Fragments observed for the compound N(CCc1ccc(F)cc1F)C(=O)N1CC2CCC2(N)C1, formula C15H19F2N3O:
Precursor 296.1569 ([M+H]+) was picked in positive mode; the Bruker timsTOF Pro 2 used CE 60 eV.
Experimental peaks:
STRONG (> 30 %): m/z 77.0387, 79.0543, 80.0496, 81.0575, 94.0656, 96.0809, 97.0397, 101.0386
CCS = 161.8
